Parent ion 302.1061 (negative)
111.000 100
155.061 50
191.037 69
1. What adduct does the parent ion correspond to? [M-H]-
2. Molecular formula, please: C16H18ClN3O
3. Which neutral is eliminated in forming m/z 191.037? C6H9NO
4. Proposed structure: C=CCCC(=O)NCC(c1ccc(Cl)cc1)n1ccnc1
5. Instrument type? Bruker timsTOF Pro 2
6. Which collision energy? 40 eV
7. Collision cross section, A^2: 173.9
